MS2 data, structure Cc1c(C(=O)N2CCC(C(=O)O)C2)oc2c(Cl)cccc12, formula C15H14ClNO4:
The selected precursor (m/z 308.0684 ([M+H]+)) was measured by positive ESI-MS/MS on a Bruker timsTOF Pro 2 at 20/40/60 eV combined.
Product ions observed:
- Major: 193.0060 [C10H6ClO2+]
- Moderate: 101.0390 [C8H5+],102.0466 [C8H6+],137.0159 [C8H6Cl+],290.0586 [C15H13ClNO3+],308.0693 [C15H15ClNO4+]
- Minor: 124.0400 [C6H6NO2+],165.0109 [C9H6ClO+]
